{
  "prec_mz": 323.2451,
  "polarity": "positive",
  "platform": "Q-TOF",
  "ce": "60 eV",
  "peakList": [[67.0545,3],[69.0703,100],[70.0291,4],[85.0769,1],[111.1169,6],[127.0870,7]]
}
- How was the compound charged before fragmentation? [M+H]+
- Formula: C17H30N4O2
- Which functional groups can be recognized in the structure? urea
- SMILES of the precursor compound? CC(C)c1noc(CCNC(=O)N(C)C(C)C2CCCCC2)n1
